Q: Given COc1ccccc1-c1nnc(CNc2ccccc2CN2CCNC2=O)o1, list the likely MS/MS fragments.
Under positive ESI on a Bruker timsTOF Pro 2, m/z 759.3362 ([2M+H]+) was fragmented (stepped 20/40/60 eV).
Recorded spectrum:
294.125:100 118.067:19 204.114:16 197.134:2
CCS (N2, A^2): 250.2
